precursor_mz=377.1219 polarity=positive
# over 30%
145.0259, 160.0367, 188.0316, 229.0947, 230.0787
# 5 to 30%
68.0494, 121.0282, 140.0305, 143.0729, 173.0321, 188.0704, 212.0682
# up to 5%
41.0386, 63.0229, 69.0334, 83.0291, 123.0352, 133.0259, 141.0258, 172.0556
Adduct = [M+H]+
Neutral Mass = 376.1147
Formula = C18H15F3N4O2
Precursor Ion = C18H16F3N4O2+
Fragments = 230.0787 C11H11F3NO+; 188.0316 C8H5F3NO+; 145.0259 C7H4F3+
Groups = amide, benzene ring, trifluoromethyl
Smiles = O=C(CCCn1nnc2ccccc2c1=O)Nc1ccc(C(F)(F)F)cc1
Instrument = Orbitrap ID-X, MSn scans merged into one pseudo-MS2
Collision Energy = stepped or merged NCE 15/20/40/60
